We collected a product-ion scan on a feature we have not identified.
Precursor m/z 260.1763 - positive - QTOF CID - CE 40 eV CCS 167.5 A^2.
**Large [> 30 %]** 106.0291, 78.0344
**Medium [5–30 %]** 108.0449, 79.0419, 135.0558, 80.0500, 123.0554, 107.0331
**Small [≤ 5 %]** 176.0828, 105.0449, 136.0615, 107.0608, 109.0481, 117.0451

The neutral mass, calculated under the [M+H]+ assumption, is 260.1763 - 1.0073 = 259.1690 Da.
Mass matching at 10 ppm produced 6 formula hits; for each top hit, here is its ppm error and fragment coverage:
C15H21N3O +2.2 ppm, 97%
C12H22FN3O2 -2.2 ppm, 12%
C13H26NO2P -4.2 ppm, 12%
C10H21F4N3 +7.2 ppm, 0%
C8H18FN9 +8.1 ppm, 32%
m/z 176.0828 is explained by C15H21N3O as C9H10N3O+; no subformula of C8H18FN9 matches it.
Given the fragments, C15H21N3O is the most plausible formula (+2.2 ppm; RDBE 7).
Fragments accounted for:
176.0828 C9H10N3O+, loss of C6H12
135.0558 C7H7N2O+, loss of C8H15N
123.0554 C6H7N2O+, loss of C9H15N
108.0449 C6H6NO+, loss of C9H16N2
106.0291 C6H4NO+, loss of C9H18N2
105.0449 C6H5N2+, loss of C9H17NO
80.0500 C5H6N+, loss of C10H16N2O
79.0419 C5H5N+, loss of C10H17N2O
78.0344 C5H4N+, loss of C10H18N2O
ID: CCC(CC)CN(CCC#N)C(=O)c1cccnc1  FORMULA: C15H21N3O
